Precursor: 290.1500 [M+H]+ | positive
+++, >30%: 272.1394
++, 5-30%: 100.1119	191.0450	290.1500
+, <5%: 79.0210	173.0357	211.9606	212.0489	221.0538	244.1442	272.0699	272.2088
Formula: C15H19N3O3
Fragments: 272.1394 C15H18N3O2+; 100.1119 C6H14N+
Smiles: CCN(CC(C)(C)O)C(=O)c1n[nH]c(=O)c2ccccc12
Instrument: Orbitrap ID-X
Collision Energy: NCE 15
